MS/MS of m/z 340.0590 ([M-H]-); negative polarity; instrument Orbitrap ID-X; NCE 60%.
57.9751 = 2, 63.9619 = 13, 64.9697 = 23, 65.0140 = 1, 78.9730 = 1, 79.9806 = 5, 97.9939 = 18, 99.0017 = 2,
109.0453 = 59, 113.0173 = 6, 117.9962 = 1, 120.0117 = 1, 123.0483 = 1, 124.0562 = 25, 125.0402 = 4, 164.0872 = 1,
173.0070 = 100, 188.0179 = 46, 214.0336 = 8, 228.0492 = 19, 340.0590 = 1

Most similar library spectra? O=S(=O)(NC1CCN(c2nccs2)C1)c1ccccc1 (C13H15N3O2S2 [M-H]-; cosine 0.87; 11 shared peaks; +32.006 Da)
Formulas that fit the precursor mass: C14H16FN3O2S2 (-1.5 ppm), C17H15N3OS2 (+1.8 ppm), C14H11ClF3N5 (+2.3 ppm), C10H19ClF3NO4S (-3.7 ppm), C12H7F4N7O (+4.3 ppm); 49 CHNOPSFCl formulas within 5 ppm
Which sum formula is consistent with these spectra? C14H16FN3O2S2
Seeing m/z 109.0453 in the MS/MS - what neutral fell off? C7H9N3O2S2
Output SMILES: Cc1cc(S(=O)(=O)NC2CCN(c3nccs3)C2)ccc1F
